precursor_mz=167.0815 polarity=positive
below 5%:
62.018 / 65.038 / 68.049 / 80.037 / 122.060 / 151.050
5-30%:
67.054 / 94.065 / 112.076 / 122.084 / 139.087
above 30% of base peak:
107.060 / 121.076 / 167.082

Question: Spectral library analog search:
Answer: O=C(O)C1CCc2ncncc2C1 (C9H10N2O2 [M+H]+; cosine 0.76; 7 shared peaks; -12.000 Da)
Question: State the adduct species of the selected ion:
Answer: [M+H]+
Question: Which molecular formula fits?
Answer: C8H10N2O2
Question: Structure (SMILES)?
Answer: OC(=O)C(C)(C)c1cncnc1
Question: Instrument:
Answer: Orbitrap ID-X
Question: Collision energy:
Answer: NCE 20/45/60 merged
